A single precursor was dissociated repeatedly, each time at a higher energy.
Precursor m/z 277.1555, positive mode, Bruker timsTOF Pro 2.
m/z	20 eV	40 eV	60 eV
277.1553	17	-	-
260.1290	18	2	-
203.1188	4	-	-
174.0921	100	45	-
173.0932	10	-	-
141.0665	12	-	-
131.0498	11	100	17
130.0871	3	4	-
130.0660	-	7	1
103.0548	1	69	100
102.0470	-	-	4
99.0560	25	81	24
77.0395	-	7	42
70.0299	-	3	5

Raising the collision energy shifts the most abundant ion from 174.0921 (C11H12NO+) to 103.0548 (C8H7+).
1. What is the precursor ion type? [M+H]+
2. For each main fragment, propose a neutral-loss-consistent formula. 260.1290 C15H18NO3+, 174.0921 C11H12NO+, 173.0932 C7H13N2O3+, 141.0665 C6H9N2O2+, 131.0498 C9H7O+, 103.0548 C8H7+, 99.0560 C4H7N2O+, 77.0395 C6H5+
3. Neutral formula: C15H20N2O3
4. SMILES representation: COC(=O)CCN1CCNC(=O)CC1c1ccccc1
